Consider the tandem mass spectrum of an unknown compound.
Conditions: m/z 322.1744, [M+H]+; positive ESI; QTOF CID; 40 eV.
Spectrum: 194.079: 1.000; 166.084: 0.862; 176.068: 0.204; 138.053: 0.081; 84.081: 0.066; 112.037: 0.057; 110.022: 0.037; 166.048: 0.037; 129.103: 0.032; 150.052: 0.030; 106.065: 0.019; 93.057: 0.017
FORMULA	C14H22F3N3O2
SMILES	O=C(NC1CCCCNC1=O)C1CCN(CC(F)(F)F)CC1
